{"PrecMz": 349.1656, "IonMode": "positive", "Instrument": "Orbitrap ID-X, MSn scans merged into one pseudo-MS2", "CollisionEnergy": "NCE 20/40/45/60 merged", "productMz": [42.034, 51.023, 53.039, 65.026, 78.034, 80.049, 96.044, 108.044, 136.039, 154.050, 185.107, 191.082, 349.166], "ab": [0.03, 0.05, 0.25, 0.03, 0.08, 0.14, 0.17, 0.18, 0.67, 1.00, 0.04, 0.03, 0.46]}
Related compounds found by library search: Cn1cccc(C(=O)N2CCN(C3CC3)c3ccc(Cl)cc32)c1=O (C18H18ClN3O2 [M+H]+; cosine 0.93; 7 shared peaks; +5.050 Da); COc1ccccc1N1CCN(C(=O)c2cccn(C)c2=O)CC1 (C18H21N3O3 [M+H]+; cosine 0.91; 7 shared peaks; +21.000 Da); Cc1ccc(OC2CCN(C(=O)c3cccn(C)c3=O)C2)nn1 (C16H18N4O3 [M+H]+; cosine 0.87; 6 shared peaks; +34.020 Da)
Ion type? [M+H]+
Composition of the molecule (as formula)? C20H20N4O2
Exercise: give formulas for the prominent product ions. 136.039 C7H6NO2+, 108.044 C6H6NO+, 96.044 C5H6NO+
Structure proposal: Cn1cccc(C(=O)N2CC(n3c(C4CC4)nc4ccccc43)C2)c1=O
